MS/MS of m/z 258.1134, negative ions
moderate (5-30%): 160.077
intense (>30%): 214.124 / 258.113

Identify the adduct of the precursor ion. [M-H]-
Give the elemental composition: C15H17NO3
Assign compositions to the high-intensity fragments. 214.124 C14H16NO-; 160.077 C10H10NO-
Groups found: carboxylic acid; amide; benzene ring; pyrrolidine
Predicted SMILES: O=C(O)C1CCN(C(=O)c2ccc3c(c2)CCC3)C1
Instrument: Bruker timsTOF Pro 2
CE: stepped 20/40/60 eV
CCS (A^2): 180.5
